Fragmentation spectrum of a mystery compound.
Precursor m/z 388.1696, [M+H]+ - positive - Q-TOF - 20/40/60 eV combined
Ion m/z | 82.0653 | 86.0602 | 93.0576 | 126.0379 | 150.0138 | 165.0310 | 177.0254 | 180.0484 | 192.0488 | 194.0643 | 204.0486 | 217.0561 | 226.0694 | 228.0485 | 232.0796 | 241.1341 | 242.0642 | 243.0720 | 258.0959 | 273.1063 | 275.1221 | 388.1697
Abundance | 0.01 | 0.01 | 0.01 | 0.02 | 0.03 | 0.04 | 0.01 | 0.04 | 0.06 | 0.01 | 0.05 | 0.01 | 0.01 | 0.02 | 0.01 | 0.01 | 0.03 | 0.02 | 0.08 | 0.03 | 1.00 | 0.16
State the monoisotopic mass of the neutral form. 387.1617. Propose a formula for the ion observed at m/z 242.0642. C14H12NOS+. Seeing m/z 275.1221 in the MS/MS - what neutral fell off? C5H7NO2. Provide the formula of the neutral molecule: C20H25N3O3S. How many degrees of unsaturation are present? 10. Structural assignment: c1cccc(-c2csc(C3CCN(C(=O)C(C)NC(C)=O)CC3)n2)c1OC.
